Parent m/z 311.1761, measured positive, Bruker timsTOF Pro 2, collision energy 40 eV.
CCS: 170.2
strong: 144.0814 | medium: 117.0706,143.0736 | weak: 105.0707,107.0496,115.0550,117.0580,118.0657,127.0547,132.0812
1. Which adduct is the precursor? [M+H]+
2. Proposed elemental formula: C19H22N2O2
3. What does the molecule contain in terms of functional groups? alcohol, secondary amine, benzene ring, indole
4. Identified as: 1-{[2-(1H-indol-3-yl)ethyl]amino}-3-phenoxypropan-2-ol
5. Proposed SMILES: c12ccccc1[nH]cc2CCNCC(O)COc1ccccc1
